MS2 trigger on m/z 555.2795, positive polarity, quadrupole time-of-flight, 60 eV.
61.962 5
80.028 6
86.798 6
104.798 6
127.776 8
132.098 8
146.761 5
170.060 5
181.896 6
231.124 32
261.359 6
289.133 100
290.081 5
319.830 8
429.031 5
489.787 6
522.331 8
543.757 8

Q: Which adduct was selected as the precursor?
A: [2M+Na]+
Q: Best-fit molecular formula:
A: C14H22N2OS
Q: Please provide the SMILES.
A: CCc1cnc(CN(C)C(=O)CC2CCCC2)s1
